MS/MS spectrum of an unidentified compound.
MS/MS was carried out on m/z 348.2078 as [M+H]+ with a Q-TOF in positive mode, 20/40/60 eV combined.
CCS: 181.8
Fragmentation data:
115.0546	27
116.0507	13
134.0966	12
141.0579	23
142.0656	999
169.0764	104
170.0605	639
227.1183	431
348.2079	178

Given [M+H]+, one obtains M = 348.2078 - 1.0073 = 347.2005 Da.
A 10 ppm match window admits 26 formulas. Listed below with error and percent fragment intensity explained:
C19H26FN3O2 -1.1 ppm, 100%
C10H28F2N7O2P -1.4 ppm, 98%
C22H25N3O +2.2 ppm, 99%
C19H29N3OS -7.5 ppm, 99%
Result: C22H25N3O (+2.2 ppm, RDBE 12). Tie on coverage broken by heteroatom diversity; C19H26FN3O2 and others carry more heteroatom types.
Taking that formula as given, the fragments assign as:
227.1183 C14H15N2O+, loss of C8H11N
170.0605 C11H8NO+, loss of C11H18N2
169.0764 C11H9N2+, loss of C11H17NO
142.0656 C10H8N+, loss of C12H18N2O
Structural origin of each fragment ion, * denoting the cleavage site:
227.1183 *CCCNC(=O)Cc1cccc2cccnc12
170.0605 *C(=O)Cc1cccc2cccnc12
142.0656 *Cc1cccc2cccnc12
So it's C(=O)(Cc1cccc2cccnc12)NCCCN(CC)c1ccccc1, which fits C22H25N3O.
